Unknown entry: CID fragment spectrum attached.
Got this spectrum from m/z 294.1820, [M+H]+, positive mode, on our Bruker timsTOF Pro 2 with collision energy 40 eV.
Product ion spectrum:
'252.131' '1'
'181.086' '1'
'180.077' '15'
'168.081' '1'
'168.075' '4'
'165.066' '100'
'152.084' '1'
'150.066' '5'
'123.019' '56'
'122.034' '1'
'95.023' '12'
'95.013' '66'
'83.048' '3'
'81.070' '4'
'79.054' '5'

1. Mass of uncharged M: 293.1739
2. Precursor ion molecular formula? C15H24N3O3+
3. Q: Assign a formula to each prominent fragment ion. 180.077 C8H10N3O2+; 165.066 C8H9N2O2+; 123.019 C5H3N2O2+; 95.023 C4H3N2O+; 79.054 C6H7+
4. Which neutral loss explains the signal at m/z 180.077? C7H14O
5. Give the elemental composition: C15H23N3O3
6. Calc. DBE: 6
7. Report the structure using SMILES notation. CCCn1nc(C(=O)N(CC)CC2CCOC2)ccc1=O
